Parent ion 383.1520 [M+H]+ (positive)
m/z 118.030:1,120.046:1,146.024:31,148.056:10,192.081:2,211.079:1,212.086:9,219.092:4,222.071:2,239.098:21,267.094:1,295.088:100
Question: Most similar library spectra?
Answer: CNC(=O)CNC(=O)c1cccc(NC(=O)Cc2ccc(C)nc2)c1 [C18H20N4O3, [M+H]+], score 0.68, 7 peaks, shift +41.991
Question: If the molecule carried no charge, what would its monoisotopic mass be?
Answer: 382.1441
Question: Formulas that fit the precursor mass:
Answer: C11H21F2N8O3P (+1.3 ppm), C20H19FN4O3 (+1.6 ppm), C18H27N2O3PS (-8.6 ppm); 116 CHNOPSFCl formulas within 10 ppm
Question: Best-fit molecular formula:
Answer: C20H19FN4O3
Question: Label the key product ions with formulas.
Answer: 295.088 C17H12FN2O2+; 239.098 C15H12FN2+; 148.056 C9H7FN+
Question: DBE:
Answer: 13
Question: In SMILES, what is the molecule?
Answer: NC(=O)CCNC(=O)c1cccc(NC(=O)Cc2c[nH]c3ccc(F)cc23)c1
Question: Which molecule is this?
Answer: 3-({3-[2-(5-fluoro-1H-indol-3-yl)acetamido]phenyl}formamido)propanamide
Question: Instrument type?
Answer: Bruker timsTOF Pro 2
Question: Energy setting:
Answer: 40 eV
Question: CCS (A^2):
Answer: 200.2
